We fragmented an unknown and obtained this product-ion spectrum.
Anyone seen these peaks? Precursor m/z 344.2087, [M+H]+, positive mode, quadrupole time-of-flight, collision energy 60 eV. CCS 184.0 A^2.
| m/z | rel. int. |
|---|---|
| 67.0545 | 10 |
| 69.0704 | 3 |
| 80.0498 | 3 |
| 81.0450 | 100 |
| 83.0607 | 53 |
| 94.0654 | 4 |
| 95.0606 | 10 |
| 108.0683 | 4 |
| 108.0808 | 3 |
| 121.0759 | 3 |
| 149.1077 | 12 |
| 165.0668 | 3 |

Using [M+H]+, the arithmetic 344.2087 - 1.0073 gives 343.2014 Da for M.
29 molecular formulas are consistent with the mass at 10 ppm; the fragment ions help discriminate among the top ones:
C15H26FN5O3 -1.6 ppm, 100%
C18H25N5O2 +1.7 ppm, 100%
C16H30N3O3P -3.1 ppm, 100%
Equal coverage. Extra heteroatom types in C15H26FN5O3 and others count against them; C18H25N5O2 stands (+1.7 ppm, RDBE 9).
Working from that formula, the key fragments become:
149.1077 C9H13N2+, loss of C9H13N3O2
108.0683 C6H8N2+, loss of C12H18N3O2
95.0606 C5H7N2+, loss of C13H19N3O2
94.0654 C6H8N+, loss of C12H18N4O2
83.0607 C4H7N2+, loss of C14H19N3O2
81.0450 C4H5N2+, loss of C14H21N3O2
80.0498 C5H6N+, loss of C13H20N4O2
67.0545 C5H7+, loss of C13H19N5O2
Each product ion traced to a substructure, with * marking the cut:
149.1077 *Cc1ccnn1C1CCCC1
83.0607 *Cc1ccnn1*
81.0450 *Cc1ccnn1*
67.0545 *C1CCCC1
Correct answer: Cc1nnc(C23COCC2CN(Cc2ccnn2C2CCCC2)C3)o1 with formula C18H25N5O2
